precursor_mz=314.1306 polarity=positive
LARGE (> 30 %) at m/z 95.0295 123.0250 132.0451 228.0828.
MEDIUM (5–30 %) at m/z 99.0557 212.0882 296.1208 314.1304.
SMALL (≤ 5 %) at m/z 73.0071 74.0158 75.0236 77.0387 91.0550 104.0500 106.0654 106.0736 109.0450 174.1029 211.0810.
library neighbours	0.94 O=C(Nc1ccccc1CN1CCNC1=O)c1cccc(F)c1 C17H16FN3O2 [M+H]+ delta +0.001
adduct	[M+H]+
formula	C17H16FN3O2
fragments	296.1208 C17H15FN3O+, 228.0828 C14H11FNO+, 123.0250 C7H4FO+, 99.0557 C4H7N2O+, 95.0295 C6H4F+
groups	amide, urea, benzene ring, aryl fluoride
smiles	O=C(Nc1ccccc1CN1CCNC1=O)c1ccc(F)cc1
instrument	Bruker timsTOF Pro 2
collision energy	stepped 20/40/60 eV
ccs	170.1
